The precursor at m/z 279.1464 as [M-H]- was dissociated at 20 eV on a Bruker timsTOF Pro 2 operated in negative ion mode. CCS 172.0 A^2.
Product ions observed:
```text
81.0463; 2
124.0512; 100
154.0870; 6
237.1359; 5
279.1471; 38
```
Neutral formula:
C13H20N4O3
Identify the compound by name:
(2S)-2-acetamido-4-methyl-N-(6-methyl-2-oxo-1,2-dihydropyrimidin-4-yl)pentanamide
Deduced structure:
CC(=O)NC(CC(C)C)C(=O)Nc1cc(C)[nH]c(=O)n1
